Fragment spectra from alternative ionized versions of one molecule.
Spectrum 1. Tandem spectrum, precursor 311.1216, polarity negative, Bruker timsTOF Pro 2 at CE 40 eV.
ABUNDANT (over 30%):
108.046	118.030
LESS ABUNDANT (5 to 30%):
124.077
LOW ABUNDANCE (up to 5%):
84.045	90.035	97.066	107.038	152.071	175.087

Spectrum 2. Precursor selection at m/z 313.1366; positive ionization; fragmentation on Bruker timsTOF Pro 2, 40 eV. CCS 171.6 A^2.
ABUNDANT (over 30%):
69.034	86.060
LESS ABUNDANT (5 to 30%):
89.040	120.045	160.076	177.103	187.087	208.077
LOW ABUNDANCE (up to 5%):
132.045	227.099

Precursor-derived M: 312.1289 from 311.1216 as [M-H]-, 312.1293 from 313.1366 as [M+H]+.
1. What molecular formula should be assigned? C15H18F2N2O3
2. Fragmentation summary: from the [M+H]+ precursor, 208.077 C11H11FNO2+; 187.087 C11H11N2O+; 120.045 C7H6NO+; 86.060 C4H8NO+; 69.034 C4H5O+
3. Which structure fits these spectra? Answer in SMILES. O=C(CCCNC(=O)C1CC1)Nc1ccccc1OC(F)F
